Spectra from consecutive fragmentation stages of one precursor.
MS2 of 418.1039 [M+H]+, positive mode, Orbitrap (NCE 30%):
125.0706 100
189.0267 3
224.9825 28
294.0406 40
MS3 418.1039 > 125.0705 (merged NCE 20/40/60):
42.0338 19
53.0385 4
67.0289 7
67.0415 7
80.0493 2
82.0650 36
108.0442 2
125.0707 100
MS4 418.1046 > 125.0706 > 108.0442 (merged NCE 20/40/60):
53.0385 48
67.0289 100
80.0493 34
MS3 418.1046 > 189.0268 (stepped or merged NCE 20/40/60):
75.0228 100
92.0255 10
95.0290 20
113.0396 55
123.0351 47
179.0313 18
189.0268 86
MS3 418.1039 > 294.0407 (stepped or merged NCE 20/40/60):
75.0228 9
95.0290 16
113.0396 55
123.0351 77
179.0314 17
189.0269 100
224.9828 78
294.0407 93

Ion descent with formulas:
C17H19F3N3O4S+ -(C11H10F3NO3S)-> C6H9N2O+ -(H3N)-> C6H6NO+
C17H19F3N3O4S+ -(C6H8N2O)-> C11H11F3NO3S+
{"formula": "C17H18F3N3O4S", "smiles": "Cc1cc(C)nc(OC2CCN(S(=O)(=O)c3ccc(OC(F)(F)F)cc3)C2)n1"}
